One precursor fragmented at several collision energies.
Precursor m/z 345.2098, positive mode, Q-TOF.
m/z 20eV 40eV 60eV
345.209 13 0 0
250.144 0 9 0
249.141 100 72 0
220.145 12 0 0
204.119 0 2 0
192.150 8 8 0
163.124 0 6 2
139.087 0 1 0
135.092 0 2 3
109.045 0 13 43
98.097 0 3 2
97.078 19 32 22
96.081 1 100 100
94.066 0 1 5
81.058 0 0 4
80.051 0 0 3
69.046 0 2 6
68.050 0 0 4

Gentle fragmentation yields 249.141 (C14H18FN2O+) as the main ion, while stronger fragmentation makes 96.081 (C6H10N+) the main ion.
ADDUCT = [M+H]+
FRAGMENTS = 249.141 C14H18FN2O+, 220.145 C12H18N3O+, 109.045 C7H6F+, 97.078 C5H9N2+, 96.081 C6H10N+
FORMULA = C19H25FN4O
SMILES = Fc1ccc(CNC(=O)CN2CCCCC2c2nccn2CC)cc1
